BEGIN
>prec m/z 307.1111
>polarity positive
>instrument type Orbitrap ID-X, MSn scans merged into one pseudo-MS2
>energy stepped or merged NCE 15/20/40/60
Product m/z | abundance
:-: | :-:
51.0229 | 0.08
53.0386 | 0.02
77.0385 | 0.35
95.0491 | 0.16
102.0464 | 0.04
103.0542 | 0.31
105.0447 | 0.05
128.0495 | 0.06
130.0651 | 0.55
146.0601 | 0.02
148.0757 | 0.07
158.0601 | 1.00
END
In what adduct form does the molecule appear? [M+H]+. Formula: C15H18N2O3S. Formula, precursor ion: C15H19N2O3S+. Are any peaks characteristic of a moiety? 77.0385 = phenyl. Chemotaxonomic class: Carboxylic acids and derivatives. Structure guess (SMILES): C(CSC)C(NC(=O)c1ccc2ccn(C)c2c1)C(=O)O. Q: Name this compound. EiM08-36790.
